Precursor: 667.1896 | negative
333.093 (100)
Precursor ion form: [2M-H]-
Write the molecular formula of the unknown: C16H18N2O4S
Instrument: Bruker timsTOF Pro 2
CE: 20 eV
CCS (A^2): 242.2
